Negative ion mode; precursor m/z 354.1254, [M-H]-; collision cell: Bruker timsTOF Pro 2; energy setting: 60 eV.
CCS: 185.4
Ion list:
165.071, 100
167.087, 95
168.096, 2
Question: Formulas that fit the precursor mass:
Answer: C11H19F6N3O3 (-1.1 ppm), C22H17N3O2 (+1.7 ppm), C9H21F4N5O3S (+7.2 ppm), C18H13N9 (+9.3 ppm); 74 CHNOPSFCl formulas within 10 ppm
Question: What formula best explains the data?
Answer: C22H17N3O2
Question: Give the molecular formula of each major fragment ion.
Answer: 167.087 C13H11-, 165.071 C13H9-
Question: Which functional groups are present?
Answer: amide; benzene ring
Question: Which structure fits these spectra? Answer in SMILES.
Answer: O=C(Nc1nonc1-c1ccccc1)C(c1ccccc1)c1ccccc1
